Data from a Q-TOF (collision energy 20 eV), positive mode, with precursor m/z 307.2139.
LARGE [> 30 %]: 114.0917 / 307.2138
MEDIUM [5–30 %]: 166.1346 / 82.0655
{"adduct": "[M+H]+", "neutral_mass": "306.2056", "formula": "C16H26N4O2", "fragments": "166.1346 C9H16N3+; 114.0917 C6H12NO+; 82.0655 C5H8N+", "groups": "amide; methoxy; tertiary amine; pyrrolidine; pyrazole", "smiles": "COC1CC(C(=O)Nc2cc(C3CCCC3)nn2C)N(C)C1"}
